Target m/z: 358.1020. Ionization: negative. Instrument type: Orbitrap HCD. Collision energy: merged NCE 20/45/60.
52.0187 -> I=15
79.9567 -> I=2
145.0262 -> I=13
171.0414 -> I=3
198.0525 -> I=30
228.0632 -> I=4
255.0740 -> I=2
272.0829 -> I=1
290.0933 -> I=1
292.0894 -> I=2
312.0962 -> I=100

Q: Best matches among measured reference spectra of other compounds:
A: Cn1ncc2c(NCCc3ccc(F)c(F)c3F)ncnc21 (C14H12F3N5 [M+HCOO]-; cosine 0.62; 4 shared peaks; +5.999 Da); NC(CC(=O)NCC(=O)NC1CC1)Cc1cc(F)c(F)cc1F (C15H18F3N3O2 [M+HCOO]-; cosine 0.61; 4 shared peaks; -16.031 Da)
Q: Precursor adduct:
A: [M+HCOO]-
Q: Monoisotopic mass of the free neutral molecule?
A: 313.1038
Q: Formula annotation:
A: C14H14F3N3O2
Q: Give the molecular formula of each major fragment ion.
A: 312.0962 C14H13F3N3O2-
Q: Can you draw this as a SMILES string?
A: c1(CNc2cc(=O)n(C)c(=O)n2C)cccc(C(F)(F)F)c1
